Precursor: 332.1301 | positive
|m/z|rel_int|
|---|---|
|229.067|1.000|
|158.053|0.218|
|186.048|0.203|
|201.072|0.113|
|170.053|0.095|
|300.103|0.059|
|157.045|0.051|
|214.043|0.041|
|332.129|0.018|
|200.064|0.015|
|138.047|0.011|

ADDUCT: [M+H]+
NEUTRAL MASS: 331.1220
FORMULA: C18H18FNO4
FRAGMENTS: 229.067 C14H10FO2+, 186.048 C12H7FO+, 158.053 C11H7F+
SMILES: COC(=O)CCNC(=O)c1ccc(-c2ccc(OC)cc2)cc1F
INSTRUMENT: Bruker timsTOF Pro 2
COLLISION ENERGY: 20/40/60 eV combined
CCS: 180.2
